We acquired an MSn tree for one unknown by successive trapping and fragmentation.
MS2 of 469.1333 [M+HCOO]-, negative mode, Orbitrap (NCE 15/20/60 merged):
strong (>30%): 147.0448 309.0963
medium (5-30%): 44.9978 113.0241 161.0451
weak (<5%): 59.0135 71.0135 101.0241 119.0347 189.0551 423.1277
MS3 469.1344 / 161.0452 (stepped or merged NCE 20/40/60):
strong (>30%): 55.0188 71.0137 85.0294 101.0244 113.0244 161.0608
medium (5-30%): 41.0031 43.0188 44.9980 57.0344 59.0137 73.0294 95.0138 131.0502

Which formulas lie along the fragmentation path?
C21H25O12-, minus C15H16O7 gives C6H9O5-
FORMULA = C20H24O10
SMILES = C=C(C(=O)OCC1OC(OC(=O)C=Cc2ccccc2)C(O)C(O)C1O)C(O)CO
